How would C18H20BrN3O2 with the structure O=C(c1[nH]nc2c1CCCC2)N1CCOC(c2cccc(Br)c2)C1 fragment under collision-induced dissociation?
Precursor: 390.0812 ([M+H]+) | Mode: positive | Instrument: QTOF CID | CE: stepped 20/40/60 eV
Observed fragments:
strong (>30%): 149.0711 [C8H9N2O+] 390.0809 [C18H21BrN3O2+]
medium (5-30%): 192.1133 [C10H14N3O+] 224.0070 [C10H11BrN+]
weak (<5%): 242.0174 [C10H13BrNO+] 145.0894 [C10H11N+] 121.0394 [C6H5N2O+]
